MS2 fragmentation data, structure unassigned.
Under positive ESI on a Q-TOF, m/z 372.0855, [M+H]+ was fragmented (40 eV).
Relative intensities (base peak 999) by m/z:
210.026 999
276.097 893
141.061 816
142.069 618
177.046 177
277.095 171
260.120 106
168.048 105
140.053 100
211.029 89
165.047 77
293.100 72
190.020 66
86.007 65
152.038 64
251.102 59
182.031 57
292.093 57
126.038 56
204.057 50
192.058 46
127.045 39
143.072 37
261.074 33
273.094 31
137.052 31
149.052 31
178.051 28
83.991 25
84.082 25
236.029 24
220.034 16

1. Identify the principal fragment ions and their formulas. 293.100 C14H16FN3OS+, 276.097 C14H15FN3S+, 190.020 C6H7FN2O2S+, 142.069 C7H12NS+, 141.061 C7H11NS+
2. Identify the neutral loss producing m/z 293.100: CH3O2S
3. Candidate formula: C15H18FN3O3S2
4. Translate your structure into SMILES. CC(C)(C)c1ncc(C(=O)Nc2ccc(F)cc2NS(C)(=O)=O)s1
